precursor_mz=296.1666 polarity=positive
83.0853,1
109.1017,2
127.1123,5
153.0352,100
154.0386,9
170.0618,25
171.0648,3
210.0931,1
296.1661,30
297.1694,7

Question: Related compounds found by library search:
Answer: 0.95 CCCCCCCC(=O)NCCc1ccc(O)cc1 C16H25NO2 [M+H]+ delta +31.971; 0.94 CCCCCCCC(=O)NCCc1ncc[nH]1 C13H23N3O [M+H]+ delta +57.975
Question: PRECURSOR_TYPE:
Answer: [M+H]+
Question: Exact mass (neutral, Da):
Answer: 295.1584
Question: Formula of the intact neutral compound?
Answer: C16H22FNO3
Question: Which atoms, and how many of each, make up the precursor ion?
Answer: C16H23FNO3+
Question: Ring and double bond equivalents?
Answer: 6
Question: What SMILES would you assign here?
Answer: CCC(NC(=O)c1cc(F)ccc1OC)C1CCOCC1
Question: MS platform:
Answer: Bruker timsTOF Pro 2
Question: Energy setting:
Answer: 20 eV
Question: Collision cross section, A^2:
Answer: 167.0
